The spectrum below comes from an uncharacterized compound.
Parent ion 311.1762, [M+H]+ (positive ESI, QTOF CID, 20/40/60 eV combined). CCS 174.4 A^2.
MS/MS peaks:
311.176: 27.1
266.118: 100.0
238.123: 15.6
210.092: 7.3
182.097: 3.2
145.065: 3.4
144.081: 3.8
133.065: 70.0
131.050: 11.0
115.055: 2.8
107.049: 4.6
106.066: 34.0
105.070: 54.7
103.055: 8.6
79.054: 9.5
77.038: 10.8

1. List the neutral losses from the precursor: C2H7N (dimethylamine or ethylamine) to 266.118
2. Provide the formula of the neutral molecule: C19H22N2O2
3. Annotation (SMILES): C1COc2ccccc2C1C(=O)Nc1ccccc1CNCC
